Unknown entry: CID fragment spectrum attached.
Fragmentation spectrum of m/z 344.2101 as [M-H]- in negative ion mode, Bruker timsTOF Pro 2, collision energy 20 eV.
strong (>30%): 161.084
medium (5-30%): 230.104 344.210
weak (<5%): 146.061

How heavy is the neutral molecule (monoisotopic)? 345.2165. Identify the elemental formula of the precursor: C18H26N5O2-. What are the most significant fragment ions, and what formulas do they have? 230.104 C11H12N5O-; 161.084 C8H9N4-. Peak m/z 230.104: C11H12N5O-. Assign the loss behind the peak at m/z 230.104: C7H14O. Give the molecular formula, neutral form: C18H27N5O2. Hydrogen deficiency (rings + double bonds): 8. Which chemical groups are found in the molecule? urea, pyridine, pyrazole. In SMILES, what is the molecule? Cc1nn(C)c2ncc(NC(=O)NCCOC3CCCCC3C)cc12.
